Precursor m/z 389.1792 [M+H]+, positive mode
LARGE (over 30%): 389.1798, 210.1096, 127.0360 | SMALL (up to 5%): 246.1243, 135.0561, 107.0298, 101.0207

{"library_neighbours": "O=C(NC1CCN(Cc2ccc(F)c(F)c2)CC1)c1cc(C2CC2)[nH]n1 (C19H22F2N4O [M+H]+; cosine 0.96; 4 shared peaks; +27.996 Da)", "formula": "C20H22F2N4O2", "smiles": "Cc1cc(C(=O)NC2CCCN(Cc3c(F)cccc3F)C2)ncc1C(N)=O", "name": "N2-{1-[(2,6-difluorophenyl)methyl]piperidin-3-yl}-4-methylpyridine-2,5-dicarboxamide", "instrument": "Bruker timsTOF Pro 2", "collision_energy": "20/40/60 eV combined", "ccs": "199.8"}
